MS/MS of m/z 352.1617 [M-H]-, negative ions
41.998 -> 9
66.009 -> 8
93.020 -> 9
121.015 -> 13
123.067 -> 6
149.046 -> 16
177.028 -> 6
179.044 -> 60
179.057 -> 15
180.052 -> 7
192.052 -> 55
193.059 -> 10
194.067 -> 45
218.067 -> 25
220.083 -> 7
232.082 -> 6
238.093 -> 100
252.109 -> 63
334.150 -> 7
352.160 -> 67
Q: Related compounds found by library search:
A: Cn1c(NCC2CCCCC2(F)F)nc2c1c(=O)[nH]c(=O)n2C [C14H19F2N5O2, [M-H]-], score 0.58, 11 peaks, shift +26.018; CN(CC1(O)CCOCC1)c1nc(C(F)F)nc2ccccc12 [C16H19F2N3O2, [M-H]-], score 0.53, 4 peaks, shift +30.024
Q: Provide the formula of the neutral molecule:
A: C15H23N5O5
Q: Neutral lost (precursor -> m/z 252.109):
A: C5H8O2
Q: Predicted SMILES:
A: C=CCOCC(O)Cn1c(NCC(C)O)nc2c1c(=O)[nH]c(=O)n2C
Q: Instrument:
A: Orbitrap ID-X, MSn scans merged into one pseudo-MS2
Q: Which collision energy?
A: merged NCE 20/30/40/60
